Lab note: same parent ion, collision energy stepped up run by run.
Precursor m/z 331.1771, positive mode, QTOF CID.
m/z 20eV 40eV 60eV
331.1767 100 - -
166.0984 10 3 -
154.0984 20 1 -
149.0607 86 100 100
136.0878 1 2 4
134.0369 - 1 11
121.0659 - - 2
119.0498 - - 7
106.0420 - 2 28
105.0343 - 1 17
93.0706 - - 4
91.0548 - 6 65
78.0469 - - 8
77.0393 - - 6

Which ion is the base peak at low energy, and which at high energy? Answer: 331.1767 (C17H23N4O3+) and 149.0607 (C9H9O2+), respectively.
Adduct: [M+H]+
Fragments: 166.0984 C8H12N3O+, 154.0984 C7H12N3O+, 149.0607 C9H9O2+, 105.0343 C7H5O+, 91.0548 C7H7+
Formula: C17H22N4O3
Smiles: COc1cc(C)ccc1C(=O)NCC1CCOC1c1nnc(C)[nH]1
